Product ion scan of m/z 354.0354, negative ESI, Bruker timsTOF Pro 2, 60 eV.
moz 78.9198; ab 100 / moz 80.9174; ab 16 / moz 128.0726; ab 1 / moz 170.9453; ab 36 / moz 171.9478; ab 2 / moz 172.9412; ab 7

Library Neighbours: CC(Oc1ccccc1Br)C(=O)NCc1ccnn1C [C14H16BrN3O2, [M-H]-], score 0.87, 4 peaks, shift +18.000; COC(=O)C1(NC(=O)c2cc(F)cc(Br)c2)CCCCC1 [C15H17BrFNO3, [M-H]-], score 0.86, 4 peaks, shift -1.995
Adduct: [M-H]-
Neutral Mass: 355.0419
Formula: C15H18BrNO4
Diagnostic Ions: 78.9198 = bromide
Groups: carboxylic acid, amide, benzene ring, piperidine, aryl bromide
Smiles: CC(Oc1ccccc1Br)C(=O)N1CCCC(C(=O)O)C1
Name: 1-[2-(2-bromophenoxy)propanoyl]piperidine-3-carboxylic acid
